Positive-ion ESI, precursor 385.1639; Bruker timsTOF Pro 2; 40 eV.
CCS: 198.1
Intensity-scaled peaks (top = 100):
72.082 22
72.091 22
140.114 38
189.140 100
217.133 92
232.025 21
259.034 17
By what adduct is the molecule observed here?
[M+Na]+
Which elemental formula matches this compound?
C21H22N4O2
What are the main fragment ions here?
217.133 C13H17N2O+, 189.140 C12H17N2+, 72.082 C4H10N+
The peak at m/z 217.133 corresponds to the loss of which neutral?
C8H5N2NaO
Deduced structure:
CN(Cc1noc(-c2ccccc2)n1)C1CCN(Cc2ccccc2)C1=O
